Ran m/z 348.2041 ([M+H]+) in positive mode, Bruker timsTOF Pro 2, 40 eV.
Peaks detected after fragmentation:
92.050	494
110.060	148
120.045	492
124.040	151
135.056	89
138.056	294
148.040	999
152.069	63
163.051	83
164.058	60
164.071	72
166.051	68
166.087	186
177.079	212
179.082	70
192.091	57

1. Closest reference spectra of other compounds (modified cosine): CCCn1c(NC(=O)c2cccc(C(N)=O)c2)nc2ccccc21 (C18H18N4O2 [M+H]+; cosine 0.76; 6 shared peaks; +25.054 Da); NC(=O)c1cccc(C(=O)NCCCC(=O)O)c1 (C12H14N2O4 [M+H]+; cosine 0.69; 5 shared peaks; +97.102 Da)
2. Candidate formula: C17H25N5O3
3. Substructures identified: amide; benzene ring
4. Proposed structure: CCOc1ccc(NC(=O)Cn2nnnc2C(C)(C)C)cc1OCC
